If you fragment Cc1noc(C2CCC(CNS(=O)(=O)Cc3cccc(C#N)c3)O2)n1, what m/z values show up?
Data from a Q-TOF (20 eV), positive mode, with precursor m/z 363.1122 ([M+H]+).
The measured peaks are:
100.076 / 45 C5H10NO+
111.055 / 20 C5H7N2O+
116.050 / 433 C8H6N+
167.082 / 119 C8H11N2O2+
171.092 / 52
215.119 / 193
230.060 / 58
299.151 / 1000
363.113 / 831 C16H19N4O4S+
CCS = 180.1
